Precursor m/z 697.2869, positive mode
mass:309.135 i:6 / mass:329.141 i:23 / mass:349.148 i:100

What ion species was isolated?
[2M+H]+
Formula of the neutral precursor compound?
C17H18F2N4O2
Key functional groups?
amide; benzene ring; pyrazole
Inferred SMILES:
Cc1[nH]nc(C(F)F)c1NC(=O)c1cccc(NC(=O)C2CC2C)c1
Which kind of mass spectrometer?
Bruker timsTOF Pro 2
CE:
20 eV
Collision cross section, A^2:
272.3
